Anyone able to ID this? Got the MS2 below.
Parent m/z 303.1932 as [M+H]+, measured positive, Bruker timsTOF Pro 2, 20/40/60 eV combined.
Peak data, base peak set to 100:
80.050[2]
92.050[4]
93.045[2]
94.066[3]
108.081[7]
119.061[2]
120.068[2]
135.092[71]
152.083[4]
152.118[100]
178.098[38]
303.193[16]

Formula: C15H22N6O
Groups: urea, pyridine, pyrazole
Smiles: CCc1nn(C)cc1NC(=O)NCc1cc(N(C)C)ccn1
